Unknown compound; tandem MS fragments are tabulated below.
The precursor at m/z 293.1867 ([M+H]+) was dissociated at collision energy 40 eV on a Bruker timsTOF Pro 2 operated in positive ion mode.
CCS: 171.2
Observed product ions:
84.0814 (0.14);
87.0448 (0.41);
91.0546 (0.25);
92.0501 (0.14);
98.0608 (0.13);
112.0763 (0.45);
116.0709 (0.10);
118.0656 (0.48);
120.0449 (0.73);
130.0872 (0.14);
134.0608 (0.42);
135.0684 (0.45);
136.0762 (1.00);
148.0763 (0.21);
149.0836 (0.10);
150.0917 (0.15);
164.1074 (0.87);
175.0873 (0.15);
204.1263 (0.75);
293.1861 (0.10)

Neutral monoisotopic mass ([M+H]+): 293.1867 - 1.0073 = 292.1794 Da
Mass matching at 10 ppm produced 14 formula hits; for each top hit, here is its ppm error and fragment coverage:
C16H24N2O3 +2.5 ppm, 100%
C14H21FN6 -6.0 ppm, 43%
C10H25N6O2P +6.0 ppm, 38%
C9H21FN8O2 +7.8 ppm, 52%
Assigned: C16H24N2O3; ppm error +2.5; rings + double bonds 6.
What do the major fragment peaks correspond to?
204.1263 C12H16N2O+, loss of C4H9O2
164.1074 C10H14NO+, loss of C6H11NO2
136.0762 C8H10NO+, loss of C8H15NO2
135.0684 C8H9NO+, loss of C8H16NO2
134.0608 C8H8NO+, loss of C8H17NO2
120.0449 C7H6NO+, loss of C9H19NO2
118.0656 C8H8N+, loss of C8H17NO3
112.0763 C6H10NO+, loss of C10H15NO2
87.0448 C4H7O2+, loss of C12H18N2O
Substructure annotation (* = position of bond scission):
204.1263 *N1CCN(c2ccccc2OCC)CC1
136.0762 *N(*)c1ccccc1OCC
135.0684 *N(*)c1ccccc1OCC
134.0608 *N(*)c1ccccc1OCC
Answer: C16H24N2O3, CCOc1ccccc1N1CCN(CCCC(=O)O)CC1
